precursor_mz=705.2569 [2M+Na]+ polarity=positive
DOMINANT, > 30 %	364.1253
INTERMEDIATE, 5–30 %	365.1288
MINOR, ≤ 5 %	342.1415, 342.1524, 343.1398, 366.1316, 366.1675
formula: C16H18F3N3O2
instrument: Bruker timsTOF Pro 2
collision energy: 20 eV
ccs: 253.6
